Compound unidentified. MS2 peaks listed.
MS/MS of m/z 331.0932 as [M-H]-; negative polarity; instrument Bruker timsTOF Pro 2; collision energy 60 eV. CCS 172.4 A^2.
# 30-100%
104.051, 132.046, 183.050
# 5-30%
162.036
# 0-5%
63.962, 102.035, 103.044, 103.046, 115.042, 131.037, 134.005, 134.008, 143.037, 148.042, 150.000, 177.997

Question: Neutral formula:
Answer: C14H18F2N2O3S
Question: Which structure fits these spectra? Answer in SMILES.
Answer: Cc1ccc(NC(=O)C(F)F)cc1S(=O)(=O)N1CCCCC1
